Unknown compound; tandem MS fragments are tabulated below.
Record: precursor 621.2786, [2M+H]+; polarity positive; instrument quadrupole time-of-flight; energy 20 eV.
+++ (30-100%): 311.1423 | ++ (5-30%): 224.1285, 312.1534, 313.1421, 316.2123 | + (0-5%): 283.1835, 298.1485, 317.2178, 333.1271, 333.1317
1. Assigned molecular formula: C15H22N2O3S
2. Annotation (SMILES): Cc1ccc(S(=O)(=O)CCC(=O)N2CCC(CN)C2)cc1
3. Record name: 1-[3-(aminomethyl)pyrrolidin-1-yl]-3-(4-methylbenzenesulfonyl)propan-1-one
